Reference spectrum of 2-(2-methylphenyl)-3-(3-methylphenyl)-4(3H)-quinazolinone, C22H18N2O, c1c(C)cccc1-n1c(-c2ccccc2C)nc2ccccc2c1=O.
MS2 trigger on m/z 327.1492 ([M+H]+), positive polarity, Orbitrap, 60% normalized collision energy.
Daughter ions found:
91.0542 20
109.0648 6
116.0495 3
119.0492 5
119.0603 4
193.0888 3
208.1122 100
219.0920 6
235.0870 3
237.1025 2
327.1494 6
